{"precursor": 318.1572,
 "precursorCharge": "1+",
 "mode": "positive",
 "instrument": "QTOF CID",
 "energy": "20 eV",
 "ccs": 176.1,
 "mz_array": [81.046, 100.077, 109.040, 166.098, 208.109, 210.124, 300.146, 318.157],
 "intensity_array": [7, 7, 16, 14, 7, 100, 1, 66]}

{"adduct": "[M+H]+", "neutral_mass": "317.1488", "candidate_formulas": "C15H19N5O3 (+3.6 ppm), C11H24FNO8 (+4.2 ppm), C10H25F2N5S2 (-6.4 ppm); 31 CHNOPSFCl formulas within 10 ppm", "formula": "C15H19N5O3", "precursor_ion": "C15H20N5O3+", "fragments": "210.124 C10H16N3O2+, 166.098 C8H12N3O+, 109.040 C5H5N2O+", "diagnostic_ions": "100.077 = methylene-morpholinium", "rdbe": "9", "smiles": "CC1CN(C(=O)Cc2ccn[nH]2)CC(c2nc(C3CC3)no2)O1"}
